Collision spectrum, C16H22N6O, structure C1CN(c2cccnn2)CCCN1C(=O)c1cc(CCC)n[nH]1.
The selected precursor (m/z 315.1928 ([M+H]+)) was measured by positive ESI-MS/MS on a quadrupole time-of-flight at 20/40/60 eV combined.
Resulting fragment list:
<pre>
108.0324;8
108.0565;14
122.0724;8
136.0879;40
137.0718;90
179.1300;27
194.1295;6
315.1934;100
</pre>
